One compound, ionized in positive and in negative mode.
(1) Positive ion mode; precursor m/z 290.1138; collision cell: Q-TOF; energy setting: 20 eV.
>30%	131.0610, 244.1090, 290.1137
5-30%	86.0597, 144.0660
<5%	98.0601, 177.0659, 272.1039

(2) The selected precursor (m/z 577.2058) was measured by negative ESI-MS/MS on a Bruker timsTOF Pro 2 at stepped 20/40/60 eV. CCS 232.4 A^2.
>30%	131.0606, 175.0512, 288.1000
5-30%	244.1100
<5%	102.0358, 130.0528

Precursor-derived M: 289.1065 from 290.1138 as [M+H]+; 289.1065 from 577.2058 as [2M-H]-.
FORMULA	C14H15N3O4
FRAGMENTS	from the [2M-H]- precursor, 288.1000 C14H14N3O4-, 244.1100 C13H14N3O2-, 131.0606 C8H7N2-, 130.0528 C5H8NO3-
SMILES	OC(=O)C1COCCN1C(=O)Cn1ncc2ccccc21
NAME	4-[2-(1H-indazol-1-yl)acetyl]morpholine-3-carboxylic acid
